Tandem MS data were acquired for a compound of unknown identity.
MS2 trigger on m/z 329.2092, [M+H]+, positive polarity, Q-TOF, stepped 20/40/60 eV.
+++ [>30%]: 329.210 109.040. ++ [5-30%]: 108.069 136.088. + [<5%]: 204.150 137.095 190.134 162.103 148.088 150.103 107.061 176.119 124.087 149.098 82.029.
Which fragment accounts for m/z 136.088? C7H10N3+. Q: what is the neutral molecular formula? C17H24N6O. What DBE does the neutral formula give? 9. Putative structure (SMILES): Cc1cc(N2CCC(CNC(=O)c3cnn(C)c3)CC2)nc(C)n1.
